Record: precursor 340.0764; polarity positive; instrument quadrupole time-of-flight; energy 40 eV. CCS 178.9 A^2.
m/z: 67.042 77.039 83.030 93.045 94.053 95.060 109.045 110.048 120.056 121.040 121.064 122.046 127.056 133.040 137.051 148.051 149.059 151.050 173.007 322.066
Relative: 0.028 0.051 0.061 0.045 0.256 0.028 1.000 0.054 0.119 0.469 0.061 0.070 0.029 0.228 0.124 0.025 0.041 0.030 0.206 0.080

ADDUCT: [M+H]+
NEUTRAL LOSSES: H2O (water) to 322.066
FORMULA: C14H14FN3O4S
SMILES: Cc1ccc(S(=O)(=O)N2CC(c3cc(C(=O)O)[nH]n3)C2)cc1F
